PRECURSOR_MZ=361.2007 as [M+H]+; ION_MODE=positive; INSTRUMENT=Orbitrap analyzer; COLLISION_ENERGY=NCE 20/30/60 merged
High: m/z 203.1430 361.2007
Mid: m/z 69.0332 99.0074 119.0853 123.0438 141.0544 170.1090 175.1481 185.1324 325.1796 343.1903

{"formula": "C21H28O5", "smiles": "CC1CC(=O)C2=C(O1)OC1(C)CCC3C(C)(C)C4OC4C(=O)C3(C)C1C2"}
